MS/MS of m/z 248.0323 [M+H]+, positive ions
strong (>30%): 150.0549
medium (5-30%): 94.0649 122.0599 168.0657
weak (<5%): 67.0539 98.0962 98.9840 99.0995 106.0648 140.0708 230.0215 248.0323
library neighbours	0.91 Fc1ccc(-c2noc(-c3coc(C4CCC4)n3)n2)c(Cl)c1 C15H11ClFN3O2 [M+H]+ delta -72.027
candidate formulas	C8H10NO6P (+1.8 ppm), C13H4F3NO (+2.1 ppm), C6H11ClFNO6 (-3.5 ppm); 16 CHNOPSFCl formulas within 5 ppm
formula	C8H10NO6P
class	Pyridines and derivatives / Pyridine carboxaldehydes
np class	Alkaloids; Nicotinic acid alkaloids; Pyridine alkaloids
name	pyridoxal phosphate
smiles	Cc1ncc(COP(=O)(O)O)c(C=O)c1O
reported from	Homo sapiens, Escherichia coli
instrument	Orbitrap ID-X
collision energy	NCE 30
